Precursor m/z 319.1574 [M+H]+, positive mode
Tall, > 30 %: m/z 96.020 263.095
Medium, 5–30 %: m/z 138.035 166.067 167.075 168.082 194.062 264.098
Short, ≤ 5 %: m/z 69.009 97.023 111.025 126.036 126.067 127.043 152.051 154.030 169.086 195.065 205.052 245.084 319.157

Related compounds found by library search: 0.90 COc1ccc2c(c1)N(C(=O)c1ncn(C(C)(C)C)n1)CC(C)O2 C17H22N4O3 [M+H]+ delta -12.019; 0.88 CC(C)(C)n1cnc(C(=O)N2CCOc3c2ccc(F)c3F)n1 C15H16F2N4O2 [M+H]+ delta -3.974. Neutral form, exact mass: 318.1492. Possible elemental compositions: C18H23ClN2O (+0.7 ppm), C17H23N2O2P (+1.3 ppm), C16H19FN4O2 (+2.9 ppm), C13H20F6N2 (-9.3 ppm); 38 CHNOPSFCl formulas within 10 ppm. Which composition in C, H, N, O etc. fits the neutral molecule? C16H19FN4O2. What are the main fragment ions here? 263.095 C12H12FN4O2+; 194.062 C10H9FNO2+; 168.082 C9H11FNO+; 166.067 C9H9FNO+; 138.035 C7H5FNO+. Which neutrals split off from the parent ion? C4H8 (butene) to 263.095. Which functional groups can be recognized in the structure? amide, benzene ring, aryl fluoride. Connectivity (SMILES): CC1CN(C(=O)c2ncn(C(C)(C)C)n2)c2cccc(F)c2O1. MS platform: Bruker timsTOF Pro 2. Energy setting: 20/40/60 eV combined. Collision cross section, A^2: 174.8.
